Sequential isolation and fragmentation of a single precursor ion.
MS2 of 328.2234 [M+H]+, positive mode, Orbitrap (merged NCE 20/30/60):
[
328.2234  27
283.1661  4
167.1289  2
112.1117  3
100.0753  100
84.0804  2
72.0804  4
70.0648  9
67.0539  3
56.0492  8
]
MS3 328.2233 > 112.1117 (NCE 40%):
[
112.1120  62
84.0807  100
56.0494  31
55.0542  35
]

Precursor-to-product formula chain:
C16H30N3O4+ -(C9H16N2O4)-> C7H14N+
- Write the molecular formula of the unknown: C16H29N3O4
- Translate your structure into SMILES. CC(C)CC(C(=O)O)N1CCN(C(=O)CN2CCOCC2)CC1
